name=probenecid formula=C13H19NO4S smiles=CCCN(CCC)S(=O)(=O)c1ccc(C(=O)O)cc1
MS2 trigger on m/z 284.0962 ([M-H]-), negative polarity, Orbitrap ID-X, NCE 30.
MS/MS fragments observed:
moz=139.9934, intensity=100, annotation=C6H4O2S-; moz=141.0013, intensity=96, annotation=C6H5O2S-; moz=198.0588, intensity=88, annotation=C9H12NO2S-; moz=164.0746, intensity=73, annotation=C6H14NO2S-; moz=63.9623, intensity=38, annotation=O2S-; moz=64.9701, intensity=28, annotation=HO2S-; moz=240.1055, intensity=13, annotation=C12H18NO2S-; moz=284.0953, intensity=8, annotation=C13H18NO4S-;
moz=155.9883, intensity=3, annotation=C6H4O3S-
